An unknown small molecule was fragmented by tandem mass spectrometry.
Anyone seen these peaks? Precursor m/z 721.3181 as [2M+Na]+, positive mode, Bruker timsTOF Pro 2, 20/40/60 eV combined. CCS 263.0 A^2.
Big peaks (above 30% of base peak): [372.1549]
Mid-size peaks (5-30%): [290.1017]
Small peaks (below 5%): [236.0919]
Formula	C18H19N7O
Smiles	Cc1cnn(CCc2nc(-c3ccc(-n4nc(C)cc4C)nc3)no2)c1
